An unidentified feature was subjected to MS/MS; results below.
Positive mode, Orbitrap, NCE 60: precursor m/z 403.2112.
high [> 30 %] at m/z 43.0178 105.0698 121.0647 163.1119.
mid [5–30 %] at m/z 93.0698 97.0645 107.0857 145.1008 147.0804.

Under [M+H]+, neutral M equals 403.2112 - 1.0073 = 402.2039 Da.
Q: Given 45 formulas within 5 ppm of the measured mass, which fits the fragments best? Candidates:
C23H30O6 -0.8 ppm, 100%
C24H34OS2 -2.9 ppm, 100%
C20H31FO7 -3.6 ppm, 100%
Result: C23H30O6 (-0.8 ppm, RDBE 9). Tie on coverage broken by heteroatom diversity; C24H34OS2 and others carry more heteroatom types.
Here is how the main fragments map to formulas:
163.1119 C11H15O+, loss of C12H16O5
145.1008 C11H13+, loss of C12H18O6
121.0647 C8H9O+, loss of C15H22O5
105.0698 C8H9+, loss of C15H22O6
97.0645 C6H9O+, loss of C17H22O5
93.0698 C7H9+, loss of C16H22O6
43.0178 C2H3O+, loss of C21H28O5
Identification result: Cortisone acetate (C23H30O6) with SMILES CC12CC(=O)C3C(CCC4=CC(=O)CCC43C)C1CCC2(O)C(=O)COC(C)=O.
